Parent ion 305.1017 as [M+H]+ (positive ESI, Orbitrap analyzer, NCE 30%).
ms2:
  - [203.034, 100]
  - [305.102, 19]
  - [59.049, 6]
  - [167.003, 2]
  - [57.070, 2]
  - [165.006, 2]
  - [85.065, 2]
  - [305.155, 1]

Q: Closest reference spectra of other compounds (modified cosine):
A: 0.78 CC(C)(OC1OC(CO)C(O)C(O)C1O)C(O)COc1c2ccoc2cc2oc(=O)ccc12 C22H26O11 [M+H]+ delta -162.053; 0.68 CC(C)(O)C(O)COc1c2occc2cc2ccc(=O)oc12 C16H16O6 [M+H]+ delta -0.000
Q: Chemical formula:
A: C16H16O6
Q: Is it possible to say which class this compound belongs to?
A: Phenylpropanoids and polyketides > Coumarins and derivatives
Q: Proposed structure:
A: OC(COc1c2ccoc2cc2oc(=O)ccc12)C(C)(C)O
Q: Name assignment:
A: Oxypeucedanin
Q: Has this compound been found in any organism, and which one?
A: Prangos pabularia, Prangos latiloba, Prangos bucharica and 11 more
